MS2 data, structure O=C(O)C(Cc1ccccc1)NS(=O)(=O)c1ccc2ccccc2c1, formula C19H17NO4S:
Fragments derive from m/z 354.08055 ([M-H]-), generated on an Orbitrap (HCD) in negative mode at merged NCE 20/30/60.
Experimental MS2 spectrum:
BIG PEAKS (over 30%) | 191.01557
MID-SIZE PEAKS (5 to 30%) | 354.07769; 206.02642; 143.04909; 142.06504
SMALL PEAKS (up to 5%) | 147.04386; 63.96171
